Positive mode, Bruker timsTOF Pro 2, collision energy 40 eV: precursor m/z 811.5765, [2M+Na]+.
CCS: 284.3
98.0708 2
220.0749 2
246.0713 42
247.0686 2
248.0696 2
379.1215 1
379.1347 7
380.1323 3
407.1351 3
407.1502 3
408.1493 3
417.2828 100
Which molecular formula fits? C21H38N4O3
Report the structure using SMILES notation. CCOC1CCCCC1NC(=O)N1CCC(NC(=O)NC2CCCCC2)CC1
